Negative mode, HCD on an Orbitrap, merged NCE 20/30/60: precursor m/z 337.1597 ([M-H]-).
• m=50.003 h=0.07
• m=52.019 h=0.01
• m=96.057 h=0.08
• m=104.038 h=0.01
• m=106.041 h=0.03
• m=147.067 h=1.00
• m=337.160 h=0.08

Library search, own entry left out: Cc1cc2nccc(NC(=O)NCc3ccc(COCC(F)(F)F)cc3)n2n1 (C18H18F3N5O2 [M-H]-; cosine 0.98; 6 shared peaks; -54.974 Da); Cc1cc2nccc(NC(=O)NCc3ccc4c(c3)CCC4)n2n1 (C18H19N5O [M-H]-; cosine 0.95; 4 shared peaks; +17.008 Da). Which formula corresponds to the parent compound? C15H20F2N6O. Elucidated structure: Cc1cc2nccc(NC(=O)NC3CCN(CC(F)F)CC3)n2n1. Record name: 1-[1-(2,2-difluoroethyl)piperidin-4-yl]-3-{2-methylpyrazolo[1,5-a]pyrimidin-7-yl}urea.
